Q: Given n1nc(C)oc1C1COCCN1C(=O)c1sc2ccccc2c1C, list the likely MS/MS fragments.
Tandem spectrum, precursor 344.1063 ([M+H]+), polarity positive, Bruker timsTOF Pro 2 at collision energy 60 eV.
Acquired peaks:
FAINT: 68.9805 77.0395 [C6H5+] 115.0556 | MODERATE: 103.0553 | INTENSE: 147.0270 [C9H7S+] 175.0221 [C10H7OS+]
CCS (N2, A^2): 179.7
